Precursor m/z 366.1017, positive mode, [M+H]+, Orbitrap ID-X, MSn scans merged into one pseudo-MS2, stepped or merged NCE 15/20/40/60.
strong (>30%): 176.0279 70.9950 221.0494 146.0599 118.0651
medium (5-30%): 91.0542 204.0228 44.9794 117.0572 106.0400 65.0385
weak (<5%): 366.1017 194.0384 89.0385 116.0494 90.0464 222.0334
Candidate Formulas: C18H15N5O2S (-0.6 ppm), C16H17FN3O4P (+1.0 ppm), C11H20F4N3O2PS (-1.6 ppm), C13H15F4N5OS (+3.0 ppm), C12H21Cl2N7S (-3.3 ppm); 52 CHNOPSFCl formulas within 5 ppm
Formula: C18H15N5O2S
Groups: amide, lactam, benzene ring, thiazole, pyrimidine
Smiles: O=C(Cc1csc(-c2ncccn2)n1)NCc1ccc2c(c1)CC(=O)N2
